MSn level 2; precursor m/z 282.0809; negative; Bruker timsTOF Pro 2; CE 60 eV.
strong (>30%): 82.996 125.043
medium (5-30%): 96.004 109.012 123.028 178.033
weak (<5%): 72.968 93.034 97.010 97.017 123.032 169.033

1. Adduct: [M-H]-
2. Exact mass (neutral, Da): 283.0878
3. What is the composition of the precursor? C13H16NO4S-
4. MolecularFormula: C13H17NO4S
5. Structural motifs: carboxylic acid, amide, morpholine, thiophene
6. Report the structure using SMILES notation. CC(Cc1cccs1)C(=O)N1CCOCC1C(=O)O
7. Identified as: 4-[2-methyl-3-(thiophen-2-yl)propanoyl]morpholine-3-carboxylic acid
